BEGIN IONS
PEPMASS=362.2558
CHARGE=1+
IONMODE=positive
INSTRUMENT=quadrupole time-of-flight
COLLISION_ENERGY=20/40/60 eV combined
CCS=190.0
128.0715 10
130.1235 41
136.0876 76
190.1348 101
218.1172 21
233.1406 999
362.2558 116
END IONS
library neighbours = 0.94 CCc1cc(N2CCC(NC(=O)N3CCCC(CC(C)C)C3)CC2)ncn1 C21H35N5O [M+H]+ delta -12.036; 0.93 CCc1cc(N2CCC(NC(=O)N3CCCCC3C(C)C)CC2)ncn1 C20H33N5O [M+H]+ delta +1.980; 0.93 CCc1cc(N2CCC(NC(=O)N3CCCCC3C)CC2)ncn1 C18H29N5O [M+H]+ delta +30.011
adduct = [M+H]+
candidate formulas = C19H31N5O2 (+2.1 ppm), C19H39NOS2 (+3.4 ppm), C24H31N3 (-9.1 ppm), C19H36FNO2S (+9.5 ppm); 14 CHNOPSFCl formulas within 10 ppm
formula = C19H31N5O2
fragments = 233.1406 C12H17N4O+; 190.1348 C11H16N3+; 136.0876 C7H10N3+; 130.1235 C7H16NO+
rdbe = 7
smiles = CCc1cc(N2CCC(NC(=O)N3CCCCC3CCO)CC2)ncn1
